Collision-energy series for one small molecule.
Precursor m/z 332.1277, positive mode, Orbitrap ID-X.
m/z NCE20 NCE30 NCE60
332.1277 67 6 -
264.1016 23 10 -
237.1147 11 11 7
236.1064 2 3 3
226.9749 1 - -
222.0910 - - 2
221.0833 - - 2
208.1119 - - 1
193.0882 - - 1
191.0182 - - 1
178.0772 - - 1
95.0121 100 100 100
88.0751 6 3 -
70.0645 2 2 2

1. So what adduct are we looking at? [M+H-H2O]+
2. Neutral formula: C21H19NO4
3. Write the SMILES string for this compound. c1cc(C)ccc1C(=O)C(C)Oc1cccc(NC(=O)c2ccco2)c1
